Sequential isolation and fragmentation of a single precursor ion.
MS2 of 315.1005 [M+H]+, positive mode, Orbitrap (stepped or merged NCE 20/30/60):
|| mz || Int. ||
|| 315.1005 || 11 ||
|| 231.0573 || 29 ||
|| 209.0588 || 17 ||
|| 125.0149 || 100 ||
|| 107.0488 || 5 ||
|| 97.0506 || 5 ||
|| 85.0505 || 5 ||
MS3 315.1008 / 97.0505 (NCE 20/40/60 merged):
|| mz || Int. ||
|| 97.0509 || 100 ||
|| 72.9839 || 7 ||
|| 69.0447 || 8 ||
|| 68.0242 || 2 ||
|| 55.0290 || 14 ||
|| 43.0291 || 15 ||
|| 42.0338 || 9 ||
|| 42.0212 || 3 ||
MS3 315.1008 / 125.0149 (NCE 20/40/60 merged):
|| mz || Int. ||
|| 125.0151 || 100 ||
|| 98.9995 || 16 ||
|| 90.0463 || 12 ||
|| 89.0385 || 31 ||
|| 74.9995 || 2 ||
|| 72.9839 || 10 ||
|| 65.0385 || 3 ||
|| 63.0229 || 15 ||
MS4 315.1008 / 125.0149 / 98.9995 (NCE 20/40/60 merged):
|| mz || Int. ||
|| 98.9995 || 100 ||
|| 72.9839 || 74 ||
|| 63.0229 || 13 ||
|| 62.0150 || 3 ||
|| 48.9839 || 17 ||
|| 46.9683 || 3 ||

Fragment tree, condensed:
C16H16ClN4O+, minus C13H11ClO gives C3H5N4+
C16H16ClN4O+, minus C9H10N4O gives C7H6Cl+, minus C2H2 gives C5H4Cl+
Q: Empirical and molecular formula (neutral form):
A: C16H15ClN4O
Q: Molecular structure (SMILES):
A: Clc1cccc(COc2ccccc2CNc2ncn[nH]2)c1
